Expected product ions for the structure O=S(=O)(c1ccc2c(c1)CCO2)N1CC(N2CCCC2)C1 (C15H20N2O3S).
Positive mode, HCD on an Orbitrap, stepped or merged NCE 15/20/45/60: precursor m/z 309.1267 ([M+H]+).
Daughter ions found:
DOMINANT (over 30%): 309.1267 147.0552 | INTERMEDIATE (5 to 30%): 135.0439 110.0961 183.0111 84.0805 98.0961 137.0596 | MINOR (up to 5%): 91.0540 119.0490 97.0883
